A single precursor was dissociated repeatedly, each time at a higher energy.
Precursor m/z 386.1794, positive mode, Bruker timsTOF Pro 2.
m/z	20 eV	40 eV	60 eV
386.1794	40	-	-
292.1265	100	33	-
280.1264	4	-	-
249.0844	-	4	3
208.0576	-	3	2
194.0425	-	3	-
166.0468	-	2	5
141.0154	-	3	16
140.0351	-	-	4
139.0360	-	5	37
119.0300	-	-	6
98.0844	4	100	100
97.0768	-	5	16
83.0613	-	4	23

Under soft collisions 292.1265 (C15H16F2N3O+) leads; under hard collisions 98.0844 (C5H10N2+) leads.
1. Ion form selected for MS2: [M+H]+
2. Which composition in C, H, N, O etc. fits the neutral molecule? C20H21F2N5O
3. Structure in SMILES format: Fc1ccc(-c2nc(CN3CCN(CCc4cnccn4)CC3)co2)cc1F
4. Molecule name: 2-[2-(4-{[2-(3,4-difluorophenyl)-1,3-oxazol-4-yl]methyl}piperazin-1-yl)ethyl]pyrazine
